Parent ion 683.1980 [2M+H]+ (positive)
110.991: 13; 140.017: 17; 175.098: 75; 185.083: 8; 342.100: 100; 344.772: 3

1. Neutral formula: C16H15N5O2S
2. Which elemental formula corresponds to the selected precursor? C32H31N10O4S2+
3. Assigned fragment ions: 185.083 C10H9N4+; 175.098 C9H11N4+; 140.017 C6H6NOS+; 110.991 C5H3OS+
4. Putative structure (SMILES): O=C(CNC(=O)c1ccsc1)Nc1cnn(Cc2ccccn2)c1
5. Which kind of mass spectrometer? Bruker timsTOF Pro 2
6. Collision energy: 40 eV
7. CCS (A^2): 244.9
